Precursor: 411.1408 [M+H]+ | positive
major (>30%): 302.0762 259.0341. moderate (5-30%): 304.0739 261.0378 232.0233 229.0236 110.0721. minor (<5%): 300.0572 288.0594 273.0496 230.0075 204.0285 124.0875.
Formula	C20H19FN6OS
Fragments	302.0762 C15H13FN3OS+, 259.0341 C13H8FN2OS+, 229.0236 C12H6FN2S+
Rdbe	14
Groups	tertiary amine, benzene ring, thiophene, pyrimidine, aryl fluoride
Smiles	CN(Cc1nc2cc(-c3ccc(F)cc3)sc2c(=O)[nH]1)Cc1nnc2n1CCC2
Instrument	Bruker timsTOF Pro 2
Collision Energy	40 eV
Ccs	200.4
